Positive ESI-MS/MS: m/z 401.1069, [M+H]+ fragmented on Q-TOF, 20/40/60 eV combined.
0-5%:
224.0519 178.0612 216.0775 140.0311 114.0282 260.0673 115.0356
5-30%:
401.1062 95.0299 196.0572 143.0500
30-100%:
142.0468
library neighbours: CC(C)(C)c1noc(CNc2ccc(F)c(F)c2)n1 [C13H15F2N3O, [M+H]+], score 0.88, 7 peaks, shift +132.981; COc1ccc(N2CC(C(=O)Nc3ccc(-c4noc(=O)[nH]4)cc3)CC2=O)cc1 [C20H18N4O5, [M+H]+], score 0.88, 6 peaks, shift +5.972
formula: C19H14F2N4O4
smiles: O=C(Nc1ccc(-c2noc(=O)[nH]2)cc1)C1CC(=O)N(c2ccc(F)cc2F)C1
